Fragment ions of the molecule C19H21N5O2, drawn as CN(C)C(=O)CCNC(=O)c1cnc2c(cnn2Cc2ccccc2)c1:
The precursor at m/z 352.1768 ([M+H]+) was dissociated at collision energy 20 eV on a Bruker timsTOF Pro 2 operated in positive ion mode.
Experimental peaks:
[100.076]=9 = C5H10NO+
[236.082]=71 = C14H10N3O+
[265.108]=2 = C15H13N4O+
[307.119]=100 = C17H15N4O2+
[352.177]=23 = C19H22N5O2+
